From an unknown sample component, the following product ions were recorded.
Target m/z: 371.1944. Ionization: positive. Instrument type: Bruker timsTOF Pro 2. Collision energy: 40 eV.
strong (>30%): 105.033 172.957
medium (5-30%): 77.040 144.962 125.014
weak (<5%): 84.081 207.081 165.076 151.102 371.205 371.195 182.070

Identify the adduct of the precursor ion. [M+Na]+
Neutral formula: C19H28N2O4
Give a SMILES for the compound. CCOC1CC(NC(=O)N2CCOC(c3ccc(C)o3)C2)C12CCC2
Compound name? N-{3-ethoxyspiro[3.3]heptan-1-yl}-2-(5-methylfuran-2-yl)morpholine-4-carboxamide
